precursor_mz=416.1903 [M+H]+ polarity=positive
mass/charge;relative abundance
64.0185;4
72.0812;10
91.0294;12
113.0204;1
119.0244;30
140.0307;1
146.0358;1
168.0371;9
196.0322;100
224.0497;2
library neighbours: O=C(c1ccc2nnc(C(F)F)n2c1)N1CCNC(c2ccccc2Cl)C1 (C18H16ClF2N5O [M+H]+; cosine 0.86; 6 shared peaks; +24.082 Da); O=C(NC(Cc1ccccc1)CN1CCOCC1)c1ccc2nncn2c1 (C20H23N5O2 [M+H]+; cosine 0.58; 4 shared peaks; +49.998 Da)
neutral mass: 415.1820
formula: C21H23F2N5O2
fragments: 196.0322 C8H4F2N3O+; 168.0371 C7H4F2N3+; 72.0812 C4H10N+
groups: amide; methoxy; tertiary amine; benzene ring; pyridine; pyrrolidine
smiles: C(NC(=O)c1ccc2nnc(C(F)F)n2c1)C(c1cccc(OC)c1)N1CCCC1
instrument: Bruker timsTOF Pro 2
collision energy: 60 eV
ccs: 202.1
